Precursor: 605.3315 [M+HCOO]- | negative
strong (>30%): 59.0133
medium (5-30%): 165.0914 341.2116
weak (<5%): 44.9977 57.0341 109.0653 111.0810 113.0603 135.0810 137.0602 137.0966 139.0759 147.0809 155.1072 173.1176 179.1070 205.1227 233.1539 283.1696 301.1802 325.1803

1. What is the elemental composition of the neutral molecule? C32H48O8
2. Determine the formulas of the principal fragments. 341.2116 C22H29O3-, 165.0914 C10H13O2-, 59.0133 C2H3O2-
3. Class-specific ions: 59.0133 = acetate or sugar cross-ring ion
4. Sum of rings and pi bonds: 9
5. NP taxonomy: Terpenoids > Triterpenoids
6. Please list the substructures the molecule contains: ester; ketone; alcohol; steroid-type tetracycle
7. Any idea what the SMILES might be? C12(C)CC(=O)C3(C)C4CC(O)C(=O)C(C)(C)C4=CCC3C1(C)CC(O)C2C(C)(O)C(=O)CCC(C)(C)OC(C)=O
8. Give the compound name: Dihydrocucurbitacin b
9. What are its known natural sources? Bryonia alba, Wilbrandia ebracteata, Bryonia dioica, Begonia nantoensis and others
10. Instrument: Orbitrap ID-X
11. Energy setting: 60% (normalized)
